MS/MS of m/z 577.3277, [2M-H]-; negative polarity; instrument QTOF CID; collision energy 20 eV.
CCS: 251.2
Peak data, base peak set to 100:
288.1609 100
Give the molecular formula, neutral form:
C17H23NO3
What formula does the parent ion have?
C34H45N2O6-
Peak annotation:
288.1609 C17H22NO3-
From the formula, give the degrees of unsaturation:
7
